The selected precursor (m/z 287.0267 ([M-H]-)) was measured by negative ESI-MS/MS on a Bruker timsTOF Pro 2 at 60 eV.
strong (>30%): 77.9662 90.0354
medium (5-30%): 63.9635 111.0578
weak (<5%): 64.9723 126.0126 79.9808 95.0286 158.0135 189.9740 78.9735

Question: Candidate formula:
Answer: C11H13ClN2O3S
Question: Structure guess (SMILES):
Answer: CN1CC(NS(=O)(=O)c2ccccc2Cl)CC1=O
